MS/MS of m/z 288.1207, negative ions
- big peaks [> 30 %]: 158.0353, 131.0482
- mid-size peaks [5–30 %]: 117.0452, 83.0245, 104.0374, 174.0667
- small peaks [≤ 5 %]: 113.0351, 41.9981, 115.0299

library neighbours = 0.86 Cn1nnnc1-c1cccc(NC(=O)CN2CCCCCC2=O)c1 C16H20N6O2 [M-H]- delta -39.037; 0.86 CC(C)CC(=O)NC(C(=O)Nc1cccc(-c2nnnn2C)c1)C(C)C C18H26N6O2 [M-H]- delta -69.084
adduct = [M-H]-
formula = C12H15N7O2
fragments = 117.0452 C7H5N2-; 113.0351 C4H5N2O2-; 83.0245 C3H3N2O-; 41.9981 CNO-
diagnostic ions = 41.9981 = cyanate
smiles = c1(-c2cccc(NC(=O)CNC(=O)CN)c2)nnnn1C
instrument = Orbitrap ID-X
collision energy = 60% (normalized)
